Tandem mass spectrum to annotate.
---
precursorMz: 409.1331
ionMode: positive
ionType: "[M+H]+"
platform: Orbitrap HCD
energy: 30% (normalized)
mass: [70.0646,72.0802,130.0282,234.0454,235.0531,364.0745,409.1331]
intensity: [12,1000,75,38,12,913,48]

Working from [M+H]+: M = 409.1331 - 1.0073 = 408.1258 Da.
Mass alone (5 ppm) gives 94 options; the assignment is C21H20N4O3S, error +0.5 ppm, RDBE 14.
Interpretation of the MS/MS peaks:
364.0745 C19H14N3O3S+, loss of dimethylamine or ethylamine (C2H7N)
234.0454 C11H10N2O2S+, loss of C10H11N2O
72.0802 C4H10N+, loss of C17H11N3O3S
Structure: n1c(N(CCN(C)C)C(=O)c2ccc(C#N)cc2)sc2cc3c(cc12)OCCO3 (C21H20N4O3S).
